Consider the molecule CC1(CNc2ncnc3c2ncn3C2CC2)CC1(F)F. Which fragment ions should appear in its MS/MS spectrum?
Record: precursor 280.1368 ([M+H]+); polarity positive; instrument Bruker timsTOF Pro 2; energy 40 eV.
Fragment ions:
mz           rel_int
77.0195      37
105.0456     20
132.0561     27
136.0622     28
159.0667     19
174.0781     24
176.0935     62
188.0933     26
199.0857     63
200.0925     32
230.1404     100
240.1246     26
